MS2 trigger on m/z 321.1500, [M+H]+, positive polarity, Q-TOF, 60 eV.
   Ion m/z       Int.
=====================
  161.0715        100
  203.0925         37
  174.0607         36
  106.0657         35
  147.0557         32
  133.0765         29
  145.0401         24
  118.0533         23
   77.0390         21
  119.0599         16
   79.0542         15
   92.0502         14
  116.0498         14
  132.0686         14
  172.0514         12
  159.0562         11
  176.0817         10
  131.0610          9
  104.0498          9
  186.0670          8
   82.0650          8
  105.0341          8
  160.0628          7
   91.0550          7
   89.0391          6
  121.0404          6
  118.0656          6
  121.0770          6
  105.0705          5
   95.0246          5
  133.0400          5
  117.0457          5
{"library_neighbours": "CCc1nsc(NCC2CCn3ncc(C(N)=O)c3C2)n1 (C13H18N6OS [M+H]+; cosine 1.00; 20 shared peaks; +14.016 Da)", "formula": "C14H20N6OS", "fragments": "161.0715 C9H9N2O+, 147.0557 C8H7N2O+, 106.0657 C7H8N+", "smiles": "CC(C)c1nsc(NCC2CCn3ncc(C(N)=O)c3C2)n1"}
